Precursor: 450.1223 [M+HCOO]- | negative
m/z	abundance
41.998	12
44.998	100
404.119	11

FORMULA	C20H21ClFN3O3
FRAGMENTS	404.119 C20H20ClFN3O3-, 41.998 CNO-
INSTRUMENT	Orbitrap ID-X
COLLISION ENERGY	stepped or merged NCE 15/20/60
